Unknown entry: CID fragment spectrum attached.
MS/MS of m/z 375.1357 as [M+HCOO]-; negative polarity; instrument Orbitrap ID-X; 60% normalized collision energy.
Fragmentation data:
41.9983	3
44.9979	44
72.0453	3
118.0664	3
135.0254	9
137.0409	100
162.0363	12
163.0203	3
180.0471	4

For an [M+HCOO]- ion, the uncharged species has mass 375.1357 - 44.9982 = 330.1375 Da.
5 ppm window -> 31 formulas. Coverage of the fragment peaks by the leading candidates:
C16H21F3N2S -0.8 ppm, 100%
C18H19FN2O3 -1.4 ppm, 100%
C11H16F2N8O2 +3.2 ppm, 100%
C15H20F2N2O4 -4.9 ppm, 100%
Tie-break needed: C18H19FN2O3 = C16H21F3N2S on fragment coverage. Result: C18H19FN2O3 (-1.4 ppm, RDBE 10).
Fragment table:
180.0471 C9H7FNO2-, loss of C10H13NO3
162.0363 C9H5FNO-, loss of C10H15NO4
137.0409 C8H6FO-, loss of C11H14N2O4
135.0254 C8H4FO-, loss of C11H16N2O4
41.9983 CNO-, loss of C18H20FNO4; cyanate
Parts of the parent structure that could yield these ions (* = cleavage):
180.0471 *NC(=O)C1Cc2cc(F)ccc2O1
137.0409 *C1Cc2cc(F)ccc2O1
135.0254 *C1Cc2cc(F)ccc2O1
The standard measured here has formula C18H19FN2O3 and structure O=C(NCC(CO)Cc1cccnc1)C1Cc2cc(F)ccc2O1.
Stereo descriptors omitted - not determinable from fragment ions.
